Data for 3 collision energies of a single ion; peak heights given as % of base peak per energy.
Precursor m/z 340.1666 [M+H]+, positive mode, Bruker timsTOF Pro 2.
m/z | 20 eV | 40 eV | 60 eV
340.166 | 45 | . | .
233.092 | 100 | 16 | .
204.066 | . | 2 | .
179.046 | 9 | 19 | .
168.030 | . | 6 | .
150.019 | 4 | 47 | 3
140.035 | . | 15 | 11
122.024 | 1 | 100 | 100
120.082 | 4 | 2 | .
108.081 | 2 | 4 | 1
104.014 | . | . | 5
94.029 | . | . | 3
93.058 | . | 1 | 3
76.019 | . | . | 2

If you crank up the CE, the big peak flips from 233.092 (C12H13N2O3+) to 122.024 (C6H4NO2+).
1. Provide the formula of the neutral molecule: C19H21N3O3
2. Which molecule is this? 4-{4-[methyl(phenyl)amino]piperidine-1-carbonyl}pyridine-2-carboxylic acid
3. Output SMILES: CN(c1ccccc1)C1CCN(C(=O)c2ccnc(C(=O)O)c2)CC1
